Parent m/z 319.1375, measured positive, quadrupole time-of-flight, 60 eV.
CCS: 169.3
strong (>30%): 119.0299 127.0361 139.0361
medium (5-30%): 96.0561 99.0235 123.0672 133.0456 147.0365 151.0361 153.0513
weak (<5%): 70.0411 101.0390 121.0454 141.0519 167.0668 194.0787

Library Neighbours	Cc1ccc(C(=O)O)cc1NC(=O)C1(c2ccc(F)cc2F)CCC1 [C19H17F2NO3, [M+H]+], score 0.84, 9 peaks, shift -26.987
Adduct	[M+H]+
Formula	C16H16F2N4O
Groups	amide; benzene ring; aryl fluoride
Smiles	O=C(N1CCn2ncnc2C1)C1(c2ccc(F)cc2F)CCC1
